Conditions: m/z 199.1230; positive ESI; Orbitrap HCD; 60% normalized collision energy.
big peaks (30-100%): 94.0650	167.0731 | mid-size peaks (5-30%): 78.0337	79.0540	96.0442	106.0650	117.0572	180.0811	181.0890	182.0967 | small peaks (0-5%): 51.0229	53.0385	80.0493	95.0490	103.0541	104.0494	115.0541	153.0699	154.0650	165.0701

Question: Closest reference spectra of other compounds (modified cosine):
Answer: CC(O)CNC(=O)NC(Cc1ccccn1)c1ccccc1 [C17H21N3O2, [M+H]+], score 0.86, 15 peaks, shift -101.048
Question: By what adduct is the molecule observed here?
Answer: [M+H]+
Question: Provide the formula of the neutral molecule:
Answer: C13H14N2
Question: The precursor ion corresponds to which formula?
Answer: C13H15N2+
Question: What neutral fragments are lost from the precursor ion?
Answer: H3N (ammonia) to 182.0967
Question: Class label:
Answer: Organonitrogen compounds / Amines
Question: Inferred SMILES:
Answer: NC(Cc1ccccn1)c1ccccc1
Question: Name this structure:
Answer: Lanicemine
